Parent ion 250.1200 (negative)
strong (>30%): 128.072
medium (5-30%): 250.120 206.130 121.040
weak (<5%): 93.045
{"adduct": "[M-H]-", "neutral_mass": "251.1270", "candidate_formulas": "C12H17N3O3 (+1.1 ppm), C9H18FN3O4 (-3.4 ppm), C7H18ClN7O (+4.5 ppm), C10H22NO4P (-5.4 ppm), C10H14FN7 (-8.7 ppm); 9 CHNOPSFCl formulas within 10 ppm", "formula": "C12H17N3O3", "rdbe": "6", "smiles": "Cc1ccnn1CC(=O)N1CCCC1(C)C(=O)O", "name": "2-methyl-1-[2-(5-methyl-1H-pyrazol-1-yl)acetyl]pyrrolidine-2-carboxylic acid", "instrument": "Bruker timsTOF Pro 2", "collision_energy": "stepped 20/40/60 eV"}
